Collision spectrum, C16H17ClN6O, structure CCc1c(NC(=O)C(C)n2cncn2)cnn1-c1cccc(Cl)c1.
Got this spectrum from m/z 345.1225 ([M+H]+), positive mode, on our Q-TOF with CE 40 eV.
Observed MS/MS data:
- major [30-100%]: 80.0498 [C5H6N+]; 166.0410; 193.0530 [C10H10ClN2+]; 248.0955 [C13H15ClN3+]
- moderate [5-30%]: 96.0561 [C4H6N3+]; 121.0765; 135.0556; 178.0421; 220.0618; 231.0684; 233.0738
